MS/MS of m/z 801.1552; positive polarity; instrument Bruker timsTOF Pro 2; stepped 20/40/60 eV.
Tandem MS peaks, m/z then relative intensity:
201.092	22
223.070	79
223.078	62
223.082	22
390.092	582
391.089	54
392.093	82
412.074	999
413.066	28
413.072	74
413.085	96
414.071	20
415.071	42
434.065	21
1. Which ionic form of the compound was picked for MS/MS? [2M+Na]+
2. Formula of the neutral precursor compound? C18H16FN3O4S
